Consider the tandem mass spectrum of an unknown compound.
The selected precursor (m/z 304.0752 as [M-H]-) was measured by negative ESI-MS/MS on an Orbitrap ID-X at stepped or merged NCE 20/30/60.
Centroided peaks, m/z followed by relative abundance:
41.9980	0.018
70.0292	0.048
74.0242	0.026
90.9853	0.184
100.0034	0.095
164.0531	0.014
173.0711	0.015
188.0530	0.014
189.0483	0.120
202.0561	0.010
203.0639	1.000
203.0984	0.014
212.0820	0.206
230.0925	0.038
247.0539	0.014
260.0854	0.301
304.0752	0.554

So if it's [M-H]-, the molecule itself is 304.0752 + 1.0073 = 305.0825 Da.
26 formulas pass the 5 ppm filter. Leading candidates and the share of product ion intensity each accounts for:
C8H16N7O2PS +0.3 ppm, 81%
C10H19F3NO2PS -0.5 ppm, 98%
C14H15N3O3S -3.1 ppm, 99%
Final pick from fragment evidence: C14H15N3O3S, at -3.1 ppm, RDBE 9.
Fragments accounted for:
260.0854 C13H14N3OS-, loss of carbon dioxide (CO2)
203.0639 C11H11N2S-, loss of C3H3NO3
189.0483 C10H9N2S-, loss of C4H5NO3
100.0034 C3H2NO3-, loss of C11H12N2S
70.0292 C3H4NO-, loss of C11H10N2O2S
Product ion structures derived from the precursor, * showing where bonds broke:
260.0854 *CNC(=O)c1sc2nc3c(cc2c1N)CCCC3
203.0639 *c1sc2nc3c(cc2c1N)CCCC3
100.0034 *C(=O)NCC(=O)O
Pretty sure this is Nc1c(C(=O)NCC(=O)O)sc2nc3c(cc12)CCCC3 - formula checks out as C14H15N3O3S.
